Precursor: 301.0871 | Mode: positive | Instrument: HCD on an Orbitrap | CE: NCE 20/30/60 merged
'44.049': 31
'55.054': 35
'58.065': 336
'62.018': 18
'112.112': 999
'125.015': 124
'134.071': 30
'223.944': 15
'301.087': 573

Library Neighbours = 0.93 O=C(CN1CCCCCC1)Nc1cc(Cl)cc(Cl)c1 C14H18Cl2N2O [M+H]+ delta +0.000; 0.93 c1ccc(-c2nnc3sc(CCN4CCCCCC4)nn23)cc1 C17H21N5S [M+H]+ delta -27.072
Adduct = [M+H]+
Formula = C14H18Cl2N2O
Fragments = 125.015 C7H6Cl+, 112.112 C7H14N+, 58.065 C3H8N+, 55.054 C4H7+, 44.049 C2H6N+
Rdbe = 6
Smiles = O=C(CN1CCCCCC1)Nc1cc(Cl)ccc1Cl
Name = 2-(azepan-1-yl)-N-(2,5-dichlorophenyl)acetamide
